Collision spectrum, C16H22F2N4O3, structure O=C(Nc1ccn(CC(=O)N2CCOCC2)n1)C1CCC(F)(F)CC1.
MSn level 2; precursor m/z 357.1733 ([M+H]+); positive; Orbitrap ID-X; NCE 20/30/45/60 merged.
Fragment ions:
strong [30-100%]: 96.0553 [C4H6N3+] 99.0602 [C6H8F+] 100.0755 [C5H10NO+] 357.1734 [C16H23F2N4O3+]
medium [5-30%]: 70.0648 [C4H8N+] 79.0539 [C6H7+] 86.0598 [C4H8NO+] 88.0754 [C4H10NO+] 128.0705 [C6H10NO2+] 211.1192 [C9H15N4O2+] 221.1036 [C10H13N4O2+] 222.1040 [C11H13FN3O+] 247.1193 [C12H15N4O2+] 319.1569 [C16H20FN4O2+] 337.1673 [C16H22FN4O3+]
weak [0-5%]: 242.1103 [C11H14F2N3O+]
